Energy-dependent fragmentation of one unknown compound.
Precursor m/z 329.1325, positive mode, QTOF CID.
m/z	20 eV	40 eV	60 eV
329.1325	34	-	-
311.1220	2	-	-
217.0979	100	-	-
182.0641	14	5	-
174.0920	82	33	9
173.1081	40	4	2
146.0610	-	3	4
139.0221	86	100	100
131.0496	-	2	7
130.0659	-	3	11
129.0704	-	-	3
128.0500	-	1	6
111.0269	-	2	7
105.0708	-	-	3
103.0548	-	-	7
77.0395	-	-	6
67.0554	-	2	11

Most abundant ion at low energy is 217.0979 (C12H13N2O2+); at high energy it is 139.0221 (C7H7OS+).
Adduct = [M+H]+
Fragments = 217.0979 C12H13N2O2+; 182.0641 C9H12NOS+; 174.0920 C11H12NO+; 173.1081 C11H13N2+; 139.0221 C7H7OS+; 130.0659 C9H8N+
Formula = C18H20N2O2S
Smiles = Cc1cc(C(=O)NCCN2CCc3ccccc3C2=O)sc1C
